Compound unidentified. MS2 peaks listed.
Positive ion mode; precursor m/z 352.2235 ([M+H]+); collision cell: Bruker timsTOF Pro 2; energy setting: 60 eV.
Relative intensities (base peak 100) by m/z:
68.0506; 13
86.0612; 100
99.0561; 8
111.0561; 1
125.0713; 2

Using [M+H]+, the arithmetic 352.2235 - 1.0073 gives 351.2162 Da for M.
Candidates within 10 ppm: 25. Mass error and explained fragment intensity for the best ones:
C11H29N9O2S -0.8 ppm, 100%
C18H29N3O4 +1.2 ppm, 100%
C12H30N7O3P +4.1 ppm, 100%
C14H25N9O2 +8.8 ppm, 100%
NOTE: C18H29N3O4 and C14H25N9O2 tie on coverage -> reporting C18H29N3O4 (+1.2 ppm, RDBE 6)
Top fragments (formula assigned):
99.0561 C4H7N2O+, loss of C14H23NO3
86.0612 C4H8NO+, loss of C14H22N2O3
68.0506 C4H6N+, loss of C14H24N2O4
Which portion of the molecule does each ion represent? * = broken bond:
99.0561 *c1nnc(CC)o1
86.0612 *C1CC(O)CN1*
Compound: CCc1nnc(C2CC(O)CN2C(=O)C(C)OC2CCCCCC2)o1; Formula: C18H29N3O4
